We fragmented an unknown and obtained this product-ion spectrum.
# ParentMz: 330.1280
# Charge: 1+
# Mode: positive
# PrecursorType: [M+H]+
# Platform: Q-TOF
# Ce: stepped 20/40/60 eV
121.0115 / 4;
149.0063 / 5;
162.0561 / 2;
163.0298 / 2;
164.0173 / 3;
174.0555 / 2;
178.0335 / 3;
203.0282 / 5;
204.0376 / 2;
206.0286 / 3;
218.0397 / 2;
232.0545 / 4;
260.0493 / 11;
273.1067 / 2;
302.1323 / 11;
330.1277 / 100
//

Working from [M+H]+: M = 330.1280 - 1.0073 = 329.1207 Da.
Formula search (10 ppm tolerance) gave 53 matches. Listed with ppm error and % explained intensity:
C17H19N3O2S +2.8 ppm, 100%
C14H17F2N3O4 +6.1 ppm, 88%
C10H16FN9OS +7.5 ppm, 96%
Highest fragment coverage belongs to C17H19N3O2S, which deviates by +2.8 ppm and has RDBE 10.
Diagnostic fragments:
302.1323 C16H20N3OS+, loss of carbon monoxide (CO)
260.0493 C12H10N3O2S+, loss of C5H10
232.0545 C11H10N3OS+, loss of C6H10O
203.0282 C10H7N2OS+, loss of C7H13NO
Putative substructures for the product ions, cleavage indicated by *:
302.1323 *COc1ccc(-c2csc(N3CCC(C)CC3)n2)cc1N*
Our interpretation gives 6-[2-(4-methylpiperidin-1-yl)-1,3-thiazol-4-yl]-3,4-dihydro-2H-1,4-benzoxazin-3-one (C17H19N3O2S): CC1CCN(c2nc(-c3ccc4c(c3)NC(=O)CO4)cs2)CC1
